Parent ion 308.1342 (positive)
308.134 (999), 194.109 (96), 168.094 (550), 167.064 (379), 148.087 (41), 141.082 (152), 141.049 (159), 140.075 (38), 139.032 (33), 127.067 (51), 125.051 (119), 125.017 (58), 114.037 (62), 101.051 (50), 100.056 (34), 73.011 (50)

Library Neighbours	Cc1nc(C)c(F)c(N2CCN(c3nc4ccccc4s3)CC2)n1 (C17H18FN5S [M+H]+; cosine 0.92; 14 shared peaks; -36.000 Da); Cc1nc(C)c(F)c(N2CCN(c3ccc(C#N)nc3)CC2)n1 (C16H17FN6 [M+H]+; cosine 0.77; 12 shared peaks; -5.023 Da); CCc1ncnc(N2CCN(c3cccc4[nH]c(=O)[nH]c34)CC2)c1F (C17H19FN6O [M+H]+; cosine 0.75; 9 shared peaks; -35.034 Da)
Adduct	[M+H]+
Neutral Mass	307.1267
Formula	C14H18FN5S
Fragments	194.109 C10H13FN3+, 168.094 C8H11FN3+, 167.064 C8H11N2S+, 148.087 C8H10N3+, 141.049 C6H9N2S+, 127.067 C6H8FN2+, 125.051 C6H6FN2+, 125.017 C5H5N2S+
Rdbe	8
Smiles	Cc1csc(N2CCN(c3nc(C)nc(C)c3F)CC2)n1
Name	5-fluoro-2,4-dimethyl-6-[4-(4-methyl-1,3-thiazol-2-yl)piperazin-1-yl]pyrimidine
Instrument	Bruker timsTOF Pro 2
Collision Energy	stepped 20/40/60 eV
Ccs	173.3
